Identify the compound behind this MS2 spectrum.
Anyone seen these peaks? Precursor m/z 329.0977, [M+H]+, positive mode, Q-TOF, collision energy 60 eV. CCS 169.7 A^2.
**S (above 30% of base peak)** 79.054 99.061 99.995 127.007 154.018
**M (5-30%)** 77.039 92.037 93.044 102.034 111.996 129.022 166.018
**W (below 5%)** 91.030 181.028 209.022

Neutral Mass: 328.0902
Precursor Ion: C14H16ClF2N4O+
Fragments: 209.022 C8H6ClN4O+, 99.061 C6H8F+, 79.054 C6H7+
Formula: C14H15ClF2N4O
Rdbe: 8
Smiles: O=C(NCc1nnc2c(Cl)cccn12)C1(C(F)F)CCCC1
